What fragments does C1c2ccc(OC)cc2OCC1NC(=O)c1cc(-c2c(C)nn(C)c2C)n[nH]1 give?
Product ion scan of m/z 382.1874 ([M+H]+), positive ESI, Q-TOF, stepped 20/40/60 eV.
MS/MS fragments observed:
(203.094, 100),
(382.189, 97),
(147.092, 25),
(132.068, 14),
(131.061, 11),
(175.088, 7)
CCS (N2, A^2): 203.7
